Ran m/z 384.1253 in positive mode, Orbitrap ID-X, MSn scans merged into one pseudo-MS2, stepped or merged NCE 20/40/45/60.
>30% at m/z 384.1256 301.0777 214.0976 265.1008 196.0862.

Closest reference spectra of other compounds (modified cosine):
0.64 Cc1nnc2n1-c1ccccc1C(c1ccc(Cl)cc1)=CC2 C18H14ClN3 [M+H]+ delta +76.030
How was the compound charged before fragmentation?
[M+Na]+
Which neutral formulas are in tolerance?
C11H28ClN5O2S2 (-3.4 ppm), C19H23NO4S (+3.6 ppm), C10H20N9O4P (-4.2 ppm), C14H21ClF5N3 (+4.6 ppm); 39 CHNOPSFCl formulas within 5 ppm
What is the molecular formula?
C19H23NO4S
Substructure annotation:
ester; imide; thiophene
Elucidated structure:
C1(C)=C(C)CC2C(=O)N(c3sc(C)c(C)c3C(=O)OCC)C(=O)C2C1
